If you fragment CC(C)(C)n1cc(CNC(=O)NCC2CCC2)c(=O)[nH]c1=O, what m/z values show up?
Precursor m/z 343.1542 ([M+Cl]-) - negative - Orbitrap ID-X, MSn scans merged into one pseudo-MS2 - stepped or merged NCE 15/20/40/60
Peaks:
41.9982	27
110.0976	4
124.0768	11
196.1090	7
221.1658	8
264.1719	37
307.1784	42
343.1549	100
